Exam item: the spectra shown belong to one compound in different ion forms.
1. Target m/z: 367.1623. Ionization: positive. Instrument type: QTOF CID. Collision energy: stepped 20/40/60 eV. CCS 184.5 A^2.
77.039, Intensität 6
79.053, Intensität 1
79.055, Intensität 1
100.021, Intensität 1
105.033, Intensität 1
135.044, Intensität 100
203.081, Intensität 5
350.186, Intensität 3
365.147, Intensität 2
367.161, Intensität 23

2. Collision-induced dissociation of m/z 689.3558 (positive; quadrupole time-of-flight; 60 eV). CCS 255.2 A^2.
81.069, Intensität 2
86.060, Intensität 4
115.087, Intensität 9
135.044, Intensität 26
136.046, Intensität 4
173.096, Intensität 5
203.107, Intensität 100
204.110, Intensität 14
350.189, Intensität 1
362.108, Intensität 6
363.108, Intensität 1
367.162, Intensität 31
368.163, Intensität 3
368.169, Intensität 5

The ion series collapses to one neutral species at 344.1731 from 367.1623 as [M+Na]+; 344.1743 from 689.3558 as [2M+H]+.
formula: C19H24N2O4
fragments: from the [M+Na]+ precursor, 203.081 C11H11N2O2+, 135.044 C8H7O2+, 77.039 C6H5+
smiles: O=C1CCN(C(=O)C2(c3ccc4c(c3)OCO4)CCCCC2)CCN1
